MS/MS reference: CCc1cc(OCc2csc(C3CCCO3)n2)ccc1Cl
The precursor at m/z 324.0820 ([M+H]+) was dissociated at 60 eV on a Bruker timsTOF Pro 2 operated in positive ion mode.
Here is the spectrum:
strong (>30%): 71.050 [C4H7O+] 150.038 [C8H8NS+]
medium (5-30%): 70.996
weak (<5%): 98.007 [C4H4NS+] 99.014 [C4H5NS+] 113.030 [C5H7NS+] 117.058 138.037 [C7H8NS+]
